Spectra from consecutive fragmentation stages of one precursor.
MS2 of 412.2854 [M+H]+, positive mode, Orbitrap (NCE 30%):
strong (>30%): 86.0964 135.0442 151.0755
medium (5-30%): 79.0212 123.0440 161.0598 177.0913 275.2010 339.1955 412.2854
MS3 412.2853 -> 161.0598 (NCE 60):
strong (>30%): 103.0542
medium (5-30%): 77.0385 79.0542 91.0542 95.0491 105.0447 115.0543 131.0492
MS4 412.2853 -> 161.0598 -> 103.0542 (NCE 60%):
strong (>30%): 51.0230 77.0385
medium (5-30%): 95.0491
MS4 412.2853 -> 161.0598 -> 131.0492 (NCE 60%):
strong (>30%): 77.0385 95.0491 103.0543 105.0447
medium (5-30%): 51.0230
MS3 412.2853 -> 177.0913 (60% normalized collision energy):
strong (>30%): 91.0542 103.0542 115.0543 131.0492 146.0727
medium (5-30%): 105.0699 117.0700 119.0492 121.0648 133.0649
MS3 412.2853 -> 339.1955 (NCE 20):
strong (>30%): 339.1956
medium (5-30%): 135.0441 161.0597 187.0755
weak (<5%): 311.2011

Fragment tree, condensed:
C26H38NO3+ -(C16H29NO)-> C10H9O2+ -(C2H2O2)-> C8H7+
C26H38NO3+ -(C16H29NO)-> C10H9O2+ -(CH2O)-> C9H7O+
C26H38NO3+ -(C15H25NO)-> C11H13O2+
C26H38NO3+ -(C4H11N)-> C22H27O3+
Q: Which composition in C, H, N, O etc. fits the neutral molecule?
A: C26H37NO3
Q: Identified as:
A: Brachystamide b
Q: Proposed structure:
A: CC(C)CNC(=O)C=CC=CCCCCCCCCC=Cc1ccc2c(c1)OCO2
